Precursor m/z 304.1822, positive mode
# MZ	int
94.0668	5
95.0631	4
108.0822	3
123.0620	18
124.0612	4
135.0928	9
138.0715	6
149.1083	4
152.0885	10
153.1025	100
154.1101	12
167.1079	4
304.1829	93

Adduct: [M+H]+
Candidate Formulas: C17H22FN3O (+0.8 ppm), C7H20F3N9O (+2.1 ppm), C7H23F2N9S (-5.3 ppm), C16H27ClFNO (-5.3 ppm), C17H25N3S (-6.6 ppm); 15 CHNOPSFCl formulas within 10 ppm
Formula: C17H22FN3O
Fragments: 154.1101 C8H14N2O+; 153.1025 C8H13N2O+; 152.0885 C9H11FN+; 138.0715 C8H9FN+; 123.0620 C8H8F+
Groups: secondary amine, benzene ring, pyrazole, aryl fluoride
Smiles: CC(NCC1CCOC1c1cnn(C)c1)c1cccc(F)c1
Instrument: Bruker timsTOF Pro 2
Collision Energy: 20 eV
Ccs: 167.3
